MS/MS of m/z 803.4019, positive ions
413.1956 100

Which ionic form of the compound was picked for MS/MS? [2M+Na]+. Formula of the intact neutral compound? C23H26N4O2. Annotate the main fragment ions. 413.1956 C23H26N4NaO2+. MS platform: Bruker timsTOF Pro 2. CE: 20 eV. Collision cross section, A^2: 269.0.
